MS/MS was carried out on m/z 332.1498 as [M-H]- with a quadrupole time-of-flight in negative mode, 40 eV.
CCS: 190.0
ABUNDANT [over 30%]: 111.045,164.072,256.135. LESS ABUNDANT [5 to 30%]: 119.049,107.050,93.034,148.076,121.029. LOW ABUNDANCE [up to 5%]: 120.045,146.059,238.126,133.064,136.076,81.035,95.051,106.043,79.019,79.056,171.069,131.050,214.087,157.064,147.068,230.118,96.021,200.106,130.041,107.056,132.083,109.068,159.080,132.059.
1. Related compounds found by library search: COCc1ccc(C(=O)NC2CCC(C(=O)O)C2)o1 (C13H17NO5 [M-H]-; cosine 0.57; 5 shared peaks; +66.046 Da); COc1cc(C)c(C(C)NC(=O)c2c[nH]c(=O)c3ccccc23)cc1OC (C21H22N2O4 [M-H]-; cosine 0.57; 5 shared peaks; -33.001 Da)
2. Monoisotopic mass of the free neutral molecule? 333.1576
3. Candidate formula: C18H23NO5
4. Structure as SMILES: COCc1ccc(C2CCCN2C(C)c2cc(C)c(C(=O)O)o2)o1
